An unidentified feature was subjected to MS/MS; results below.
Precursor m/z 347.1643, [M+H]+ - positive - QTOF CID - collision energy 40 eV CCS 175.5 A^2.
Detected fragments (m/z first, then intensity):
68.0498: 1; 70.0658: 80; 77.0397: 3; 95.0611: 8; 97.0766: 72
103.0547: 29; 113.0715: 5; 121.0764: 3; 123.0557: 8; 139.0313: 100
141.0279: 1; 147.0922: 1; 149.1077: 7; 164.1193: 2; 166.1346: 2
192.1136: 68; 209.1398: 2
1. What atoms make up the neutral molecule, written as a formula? C18H23ClN4O
2. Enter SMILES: CC(NC(=O)N1CCCC1Cc1ccnn1C)c1ccc(Cl)cc1
